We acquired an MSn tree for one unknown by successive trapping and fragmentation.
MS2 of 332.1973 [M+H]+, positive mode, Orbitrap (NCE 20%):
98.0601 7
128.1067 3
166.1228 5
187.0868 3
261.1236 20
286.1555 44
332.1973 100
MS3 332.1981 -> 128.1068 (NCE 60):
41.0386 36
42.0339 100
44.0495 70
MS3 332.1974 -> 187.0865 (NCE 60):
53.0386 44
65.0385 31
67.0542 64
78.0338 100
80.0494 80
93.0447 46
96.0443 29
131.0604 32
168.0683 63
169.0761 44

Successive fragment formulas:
C18H26N3O3+ -(C11H12N2O2)-> C7H14NO+
C18H26N3O3+ -(C7H15NO2)-> C11H11N2O+
Formula: C18H25N3O3
Smiles: c1(N2CCC(C(=O)N3CCCC3)CC2)ncccc1C(=O)OCC
